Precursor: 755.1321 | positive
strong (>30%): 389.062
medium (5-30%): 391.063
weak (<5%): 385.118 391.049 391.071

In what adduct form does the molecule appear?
[2M+Na]+
neutral_monoisotopic_mass:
366.0708
Predicted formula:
C16H18N2O4S2
Instrument:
Bruker timsTOF Pro 2
Energy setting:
20 eV
CCS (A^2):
252.7
